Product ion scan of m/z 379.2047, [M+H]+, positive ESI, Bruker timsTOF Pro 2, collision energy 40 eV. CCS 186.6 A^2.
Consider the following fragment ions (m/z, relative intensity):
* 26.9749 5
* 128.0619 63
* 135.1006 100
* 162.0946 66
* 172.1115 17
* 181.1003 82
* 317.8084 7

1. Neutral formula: C20H30N2O3S
2. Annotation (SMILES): CCN(Cc1ccc(C(=O)N(C2CC2)C2CCS(=O)(=O)C2)cc1)C(C)C
